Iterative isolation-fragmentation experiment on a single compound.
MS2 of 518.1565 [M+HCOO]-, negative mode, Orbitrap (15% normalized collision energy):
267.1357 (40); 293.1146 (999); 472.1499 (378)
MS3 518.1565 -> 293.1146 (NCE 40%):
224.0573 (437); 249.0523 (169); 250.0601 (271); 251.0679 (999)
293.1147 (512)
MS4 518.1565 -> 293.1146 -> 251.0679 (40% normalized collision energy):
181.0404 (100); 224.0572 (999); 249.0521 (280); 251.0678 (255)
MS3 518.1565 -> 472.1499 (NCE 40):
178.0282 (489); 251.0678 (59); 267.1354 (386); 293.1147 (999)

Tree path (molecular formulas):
C23H20F4N7O3- -(CH2O2)-> C22H18F4N7O-
Q: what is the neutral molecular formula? C22H19F4N7O
Which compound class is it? Pyrazoles
Please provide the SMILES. CC(C)n1nc(-c2ccc(NC(=O)Nc3cc(C(F)(F)F)ccc3F)cc2)c2c(N)ncnc21
Putative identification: AD80
